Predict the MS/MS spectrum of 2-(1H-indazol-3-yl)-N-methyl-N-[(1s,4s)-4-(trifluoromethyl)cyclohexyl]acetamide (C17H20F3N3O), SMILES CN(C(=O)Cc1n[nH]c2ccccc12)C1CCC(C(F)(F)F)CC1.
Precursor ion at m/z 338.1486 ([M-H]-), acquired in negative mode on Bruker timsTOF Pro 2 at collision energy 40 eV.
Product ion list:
101.040:411 129.046:480[C8H5N2-] 131.062:638[C8H7N2-] 157.041:999[C9H5N2O-] 188.086:93 318.142:84[C17H18F2N3O-] 338.149:387[C17H19F3N3O-]
